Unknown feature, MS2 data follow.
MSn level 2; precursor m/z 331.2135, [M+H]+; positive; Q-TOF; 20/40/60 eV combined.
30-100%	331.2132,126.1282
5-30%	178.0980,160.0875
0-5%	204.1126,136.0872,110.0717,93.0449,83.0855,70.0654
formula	C18H26N4O2
name	N-{5-[2-(2,5-dimethylpyrrolidin-1-yl)propanamido]pyridin-2-yl}cyclopropanecarboxamide
smiles	CC1CCC(C)N1C(C)C(=O)Nc1ccc(NC(=O)C2CC2)nc1
